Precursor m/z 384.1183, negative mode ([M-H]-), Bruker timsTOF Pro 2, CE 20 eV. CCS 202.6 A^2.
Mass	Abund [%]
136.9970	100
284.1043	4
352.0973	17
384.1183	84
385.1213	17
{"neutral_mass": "385.1249", "candidate_formulas": "C12H24N3O9P (+1.5 ppm), C17H18F3N3O4 (+1.7 ppm), C15H20FN5O4S (+9.3 ppm); 119 CHNOPSFCl formulas within 10 ppm", "formula": "C17H18F3N3O4", "fragments": "284.1043 C15H14N3O3-; 136.9970 C3F3N2O-", "smiles": "COC1(CNC(=O)c2cccc(-c3noc(C(F)(F)F)n3)c2)CCOCC1"}
